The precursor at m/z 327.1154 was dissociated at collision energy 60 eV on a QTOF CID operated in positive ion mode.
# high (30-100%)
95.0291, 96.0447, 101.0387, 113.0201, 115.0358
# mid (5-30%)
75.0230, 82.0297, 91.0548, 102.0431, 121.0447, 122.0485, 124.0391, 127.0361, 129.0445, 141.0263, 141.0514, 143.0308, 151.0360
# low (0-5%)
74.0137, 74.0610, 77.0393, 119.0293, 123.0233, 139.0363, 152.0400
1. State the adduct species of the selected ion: [M+H]+
2. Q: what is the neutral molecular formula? C15H16F2N2O4
3. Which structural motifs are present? amide; alcohol; benzene ring; aryl fluoride
4. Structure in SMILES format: Cc1cc(CC(=O)NCC(O)COc2ccc(F)c(F)c2)no1
5. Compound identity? N-[3-(3,4-difluorophenoxy)-2-hydroxypropyl]-2-(5-methyl-1,2-oxazol-3-yl)acetamide
